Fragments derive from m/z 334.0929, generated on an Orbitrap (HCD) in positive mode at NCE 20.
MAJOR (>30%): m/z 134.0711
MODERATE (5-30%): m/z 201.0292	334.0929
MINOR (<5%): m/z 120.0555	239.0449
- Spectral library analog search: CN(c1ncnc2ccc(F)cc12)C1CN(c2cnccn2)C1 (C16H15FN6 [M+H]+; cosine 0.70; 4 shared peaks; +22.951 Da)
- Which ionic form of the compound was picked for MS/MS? [M+H]+
- Formula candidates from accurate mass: C15H13F2N5S (-1.0 ppm), C11H12N9O2P (+1.4 ppm), C8H17ClFN5O6 (+1.5 ppm); 37 CHNOPSFCl formulas within 5 ppm
- What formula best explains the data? C15H13F2N5S
- Annotated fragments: 239.0449 C11H9F2N2S+; 201.0292 C8H7F2N2S+; 134.0711 C7H8N3+
- Assigned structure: CN(c1nc2c(F)cc(F)cc2s1)C1CN(c2cnccn2)C1
